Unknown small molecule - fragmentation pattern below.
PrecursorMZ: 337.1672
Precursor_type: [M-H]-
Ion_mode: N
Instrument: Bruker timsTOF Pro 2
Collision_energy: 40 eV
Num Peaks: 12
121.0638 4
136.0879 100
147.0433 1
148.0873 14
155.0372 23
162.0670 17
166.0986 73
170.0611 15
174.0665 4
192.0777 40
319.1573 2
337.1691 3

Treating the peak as [M-H]- leaves a neutral of 337.1672 + 1.0073 = 338.1745 Da.
Candidate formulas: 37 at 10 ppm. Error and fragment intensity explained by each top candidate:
C19H22N4O2 +0.6 ppm, 100%
C16H23FN4O3 -2.8 ppm, 100%
C12H19FN10O +5.2 ppm, 100%
Tied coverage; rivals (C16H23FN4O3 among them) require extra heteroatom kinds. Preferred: C19H22N4O2, +0.6 ppm, RDBE 11.
Fragment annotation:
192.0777 C9H10N3O2-, loss of C10H11N
170.0611 C11H8NO-, loss of C8H13N3O
166.0986 C8H12N3O-, loss of C11H9NO
162.0670 C8H8N3O-, loss of C11H13NO
136.0879 C7H10N3-, loss of C12H11NO2
Cleaved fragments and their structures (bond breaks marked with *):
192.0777 *C(=O)Nc1cc(C2CCOCC2)[nH]n1
170.0611 *C(=O)Cc1cn(C)c2ccccc12
166.0986 *Nc1cc(C2CCOCC2)[nH]n1
Formula C19H22N4O2 - structure Cn1cc(CC(=O)Nc2cc(C3CCOCC3)[nH]n2)c2ccccc21.
